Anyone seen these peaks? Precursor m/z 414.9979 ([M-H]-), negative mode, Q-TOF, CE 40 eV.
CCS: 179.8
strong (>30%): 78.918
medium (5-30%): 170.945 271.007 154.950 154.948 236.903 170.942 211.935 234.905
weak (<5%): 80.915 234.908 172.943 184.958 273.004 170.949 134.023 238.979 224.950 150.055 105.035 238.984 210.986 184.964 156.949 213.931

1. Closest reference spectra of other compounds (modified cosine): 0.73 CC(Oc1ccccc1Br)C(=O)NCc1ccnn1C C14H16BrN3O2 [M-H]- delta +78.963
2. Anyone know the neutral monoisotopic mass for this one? 416.0042
3. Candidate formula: C15H17BrN2O5S
4. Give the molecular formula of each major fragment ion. 170.945 C6H4BrO-, 154.950 C6H4Br-, 78.918 Br-
5. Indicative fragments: 78.918 = bromide
6. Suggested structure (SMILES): o1cccc1CNC(=O)CN(C)S(=O)(=O)c1cc(Br)ccc1OC
